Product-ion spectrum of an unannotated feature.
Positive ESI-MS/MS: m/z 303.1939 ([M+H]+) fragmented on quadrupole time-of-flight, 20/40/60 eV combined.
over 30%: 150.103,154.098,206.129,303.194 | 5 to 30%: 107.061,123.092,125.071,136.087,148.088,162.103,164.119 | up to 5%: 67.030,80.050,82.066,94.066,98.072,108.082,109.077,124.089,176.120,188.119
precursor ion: C15H23N6O+
fragments: 206.129 C11H16N3O+, 164.119 C9H14N3+, 162.103 C9H12N3+, 154.098 C7H12N3O+, 150.103 C8H12N3+, 148.088 C8H10N3+, 136.087 C7H10N3+, 107.061 C6H7N2+
formula: C15H22N6O
rdbe: 8
smiles: Cc1cc(C)nc(N2CCOC(Cn3nc(C)nc3C)C2)n1
